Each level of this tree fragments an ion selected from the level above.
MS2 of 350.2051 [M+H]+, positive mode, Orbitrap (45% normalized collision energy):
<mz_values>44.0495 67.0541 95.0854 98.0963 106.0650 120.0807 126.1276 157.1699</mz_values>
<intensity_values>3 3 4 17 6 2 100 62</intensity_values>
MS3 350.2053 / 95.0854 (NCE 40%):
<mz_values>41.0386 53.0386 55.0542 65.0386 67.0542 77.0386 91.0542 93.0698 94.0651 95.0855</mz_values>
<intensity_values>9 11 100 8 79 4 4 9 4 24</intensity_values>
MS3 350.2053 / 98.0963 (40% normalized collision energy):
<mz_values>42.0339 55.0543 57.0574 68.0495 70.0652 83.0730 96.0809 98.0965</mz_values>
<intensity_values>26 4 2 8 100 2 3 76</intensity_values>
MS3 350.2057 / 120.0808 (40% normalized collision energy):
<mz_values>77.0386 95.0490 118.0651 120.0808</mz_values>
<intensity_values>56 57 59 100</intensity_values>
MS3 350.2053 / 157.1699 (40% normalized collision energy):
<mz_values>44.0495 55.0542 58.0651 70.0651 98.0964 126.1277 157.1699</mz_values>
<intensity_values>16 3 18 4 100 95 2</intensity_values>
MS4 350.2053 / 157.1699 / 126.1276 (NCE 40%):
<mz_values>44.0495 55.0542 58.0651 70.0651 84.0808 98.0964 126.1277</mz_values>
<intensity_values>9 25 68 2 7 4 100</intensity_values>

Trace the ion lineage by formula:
C16H27F3N3O2+, minus C9H16F3N3O2 gives C7H11+
C16H27F3N3O2+, minus C10H15F3N2O2 gives C6H12N+
C16H27F3N3O2+, minus C8H17F3N2O2 gives C8H10N+
C16H27F3N3O2+, minus C7H6F3NO2 gives C9H21N2+, minus CH5N gives C8H16N+
Deduce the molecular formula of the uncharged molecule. C16H26F3N3O2
Enter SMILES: CN(CCC1CCCCN1C)C(=O)C1CCC(C(F)(F)F)NC1=O
